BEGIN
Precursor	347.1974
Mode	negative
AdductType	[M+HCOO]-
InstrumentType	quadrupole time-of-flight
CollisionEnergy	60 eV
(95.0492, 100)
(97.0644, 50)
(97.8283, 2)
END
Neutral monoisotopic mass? 302.1994. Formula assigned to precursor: C19H27N2O4-. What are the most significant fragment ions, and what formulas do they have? 97.0644 C6H9O-, 95.0492 C6H7O-. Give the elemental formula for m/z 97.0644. C6H9O-. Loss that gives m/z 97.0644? C13H18N2O3. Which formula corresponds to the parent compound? C18H26N2O2. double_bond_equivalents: 7. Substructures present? amide; alcohol; aniline nitrogen; benzene ring; piperidine. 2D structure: O=C(NC1CCN(c2ccccc2)CC1)C1(O)CCCCC1.
